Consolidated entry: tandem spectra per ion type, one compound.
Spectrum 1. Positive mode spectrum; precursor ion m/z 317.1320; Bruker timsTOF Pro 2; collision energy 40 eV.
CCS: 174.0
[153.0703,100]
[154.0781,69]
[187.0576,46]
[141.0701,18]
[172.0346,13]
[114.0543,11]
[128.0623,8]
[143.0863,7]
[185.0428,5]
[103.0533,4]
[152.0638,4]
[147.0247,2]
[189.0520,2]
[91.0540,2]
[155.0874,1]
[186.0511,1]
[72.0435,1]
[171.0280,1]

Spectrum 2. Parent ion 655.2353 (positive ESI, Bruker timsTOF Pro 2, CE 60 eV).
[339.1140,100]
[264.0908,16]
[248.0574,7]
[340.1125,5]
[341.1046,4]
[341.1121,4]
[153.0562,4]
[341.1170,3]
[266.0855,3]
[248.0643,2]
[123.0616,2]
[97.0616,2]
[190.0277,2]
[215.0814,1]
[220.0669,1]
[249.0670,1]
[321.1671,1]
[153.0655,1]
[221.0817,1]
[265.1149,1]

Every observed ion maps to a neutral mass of 316.1247 from 317.1320 as [M+H]+; 316.1230 from 655.2353 as [2M+Na]+.
{"formula": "C17H20N2O2S", "fragments": "from the [M+H]+ precursor, 187.0576 C12H11S+; 185.0428 C12H9S+; 114.0543 C5H8NO2+; 103.0533 C8H7+", "smiles": "CC(=O)NCCC(=O)NC(Cc1ccccc1)c1cccs1"}
